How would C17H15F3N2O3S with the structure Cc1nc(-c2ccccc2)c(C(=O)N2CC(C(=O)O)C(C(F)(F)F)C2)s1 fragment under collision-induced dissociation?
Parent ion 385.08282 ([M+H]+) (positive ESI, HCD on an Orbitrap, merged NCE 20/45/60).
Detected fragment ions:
Product m/z	Height	label
89.03851	0.04
98.03992	0.02
133.01059	1.00
138.05249	0.09	C5H7F3N+
161.00563	0.05
174.03734	0.12
202.03216	0.90	C11H8NOS+
385.08232	0.28	C17H16F3N2O3S+
